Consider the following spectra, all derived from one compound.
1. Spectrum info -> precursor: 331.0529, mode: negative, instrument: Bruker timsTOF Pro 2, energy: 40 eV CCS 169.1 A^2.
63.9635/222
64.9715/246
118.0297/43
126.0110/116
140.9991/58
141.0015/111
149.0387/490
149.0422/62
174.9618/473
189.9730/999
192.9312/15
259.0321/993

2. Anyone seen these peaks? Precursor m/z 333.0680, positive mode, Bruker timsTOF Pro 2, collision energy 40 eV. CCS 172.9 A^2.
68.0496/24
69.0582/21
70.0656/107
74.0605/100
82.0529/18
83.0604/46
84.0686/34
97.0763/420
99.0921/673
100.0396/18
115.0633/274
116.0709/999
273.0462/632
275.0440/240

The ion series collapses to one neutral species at 332.0602 from 331.0529 as [M-H]-; 332.0607 from 333.0680 as [M+H]+.
Question: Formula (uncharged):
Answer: C13H17ClN2O4S
Question: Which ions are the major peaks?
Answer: from the [M+H]+ precursor, 273.0462 C11H14ClN2O2S+; 116.0709 C5H10NO2+; 115.0633 C5H9NO2+; 99.0921 C5H11N2+; 97.0763 C5H9N2+
Question: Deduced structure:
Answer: O=C(O)CCN1CCN(S(=O)(=O)c2ccccc2Cl)CC1
